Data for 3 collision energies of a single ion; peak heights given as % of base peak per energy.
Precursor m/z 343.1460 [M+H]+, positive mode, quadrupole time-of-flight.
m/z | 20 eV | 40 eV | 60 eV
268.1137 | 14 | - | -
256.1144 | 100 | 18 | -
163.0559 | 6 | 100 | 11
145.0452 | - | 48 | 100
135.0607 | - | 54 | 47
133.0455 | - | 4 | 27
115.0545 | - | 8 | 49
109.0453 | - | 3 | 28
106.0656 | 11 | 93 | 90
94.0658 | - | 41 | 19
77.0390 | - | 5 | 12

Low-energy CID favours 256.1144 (C16H15FNO+), whereas high-energy CID favours 145.0452 (C10H6F+).
1. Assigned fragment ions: 268.1137 C17H15FNO+; 256.1144 C16H15FNO+; 163.0559 C10H8FO+; 145.0452 C10H6F+; 135.0607 C9H8F+; 133.0455 C9H6F+; 115.0545 C9H7+; 109.0453 C7H6F+
2. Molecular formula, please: C19H19FN2O3
3. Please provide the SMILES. COC(=O)NCc1ccc(NC(=O)C2CC2c2cccc(F)c2)cc1
4. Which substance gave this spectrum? methyl N-({4-[2-(3-fluorophenyl)cyclopropaneamido]phenyl}methyl)carbamate
